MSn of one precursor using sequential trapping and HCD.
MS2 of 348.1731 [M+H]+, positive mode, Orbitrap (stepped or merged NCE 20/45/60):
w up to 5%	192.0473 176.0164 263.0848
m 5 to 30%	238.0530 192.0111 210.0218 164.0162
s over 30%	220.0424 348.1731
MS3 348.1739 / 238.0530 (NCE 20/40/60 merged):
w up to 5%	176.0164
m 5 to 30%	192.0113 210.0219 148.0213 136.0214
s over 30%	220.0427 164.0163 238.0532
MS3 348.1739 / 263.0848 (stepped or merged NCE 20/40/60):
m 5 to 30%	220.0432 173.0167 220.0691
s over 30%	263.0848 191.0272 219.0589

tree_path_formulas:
C18H26N3O2S+, minus C5H11N gives C13H15N2O2S+
Question: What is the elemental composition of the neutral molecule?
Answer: C18H25N3O2S
Question: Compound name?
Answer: 5-ETHYL-2-METHYL-3-[4-(PROPAN-2-YL)PIPERAZINE-1-CARBONYL]-4H,5H-THIENO[3,2-C]PYRIDIN-4-ONE
Question: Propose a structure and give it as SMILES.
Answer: CCn1ccc2sc(C)c(C(=O)N3CCN(C(C)C)CC3)c2c1=O
